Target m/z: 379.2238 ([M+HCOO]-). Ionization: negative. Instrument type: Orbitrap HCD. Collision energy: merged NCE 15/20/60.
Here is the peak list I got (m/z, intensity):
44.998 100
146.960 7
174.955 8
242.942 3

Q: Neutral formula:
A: C19H30N2O3
Q: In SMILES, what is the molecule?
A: CCCCOc1ccc(CNC(=O)NC2CCCCC2)cc1OC
